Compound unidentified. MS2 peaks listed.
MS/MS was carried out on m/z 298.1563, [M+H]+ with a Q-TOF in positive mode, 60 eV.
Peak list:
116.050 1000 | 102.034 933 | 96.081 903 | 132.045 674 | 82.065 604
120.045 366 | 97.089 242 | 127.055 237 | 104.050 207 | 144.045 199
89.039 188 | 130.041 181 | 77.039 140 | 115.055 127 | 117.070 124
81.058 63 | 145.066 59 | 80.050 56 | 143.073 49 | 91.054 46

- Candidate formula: C17H19N3O2
- Candidate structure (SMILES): c1(C#N)ccc(OC2CCN(Cc3cc(C)on3)CC2)cc1
